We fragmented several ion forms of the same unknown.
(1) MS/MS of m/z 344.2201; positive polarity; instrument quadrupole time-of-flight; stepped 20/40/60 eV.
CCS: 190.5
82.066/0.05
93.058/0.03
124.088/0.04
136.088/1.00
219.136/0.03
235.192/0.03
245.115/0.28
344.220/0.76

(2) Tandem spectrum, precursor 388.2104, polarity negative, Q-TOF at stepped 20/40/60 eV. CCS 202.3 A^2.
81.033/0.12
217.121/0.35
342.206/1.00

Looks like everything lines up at 343.2128 from 344.2201 as [M+H]+; 343.2122 from 388.2104 as [M+HCOO]- neutral.
- What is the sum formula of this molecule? C17H25N7O
- Main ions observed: from the [M+H]+ precursor, 245.115 C11H13N6O+; 136.088 C7H10N3+; 124.088 C6H10N3+; 93.058 C6H7N+; 82.066 C5H8N+
- SMILES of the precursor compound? CCCC1CC1NC(=O)Nc1cnn(Cc2nnc3n2CCCC3)c1
